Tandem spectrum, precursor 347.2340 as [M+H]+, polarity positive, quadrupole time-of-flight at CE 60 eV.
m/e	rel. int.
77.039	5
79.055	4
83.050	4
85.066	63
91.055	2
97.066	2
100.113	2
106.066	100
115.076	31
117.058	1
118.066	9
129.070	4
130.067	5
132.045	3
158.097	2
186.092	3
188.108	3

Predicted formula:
C20H30N2O3
Structure, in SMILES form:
COC1(C(=O)Nc2ccc(CN3CCCC(C)C3)cc2)CCOCC1
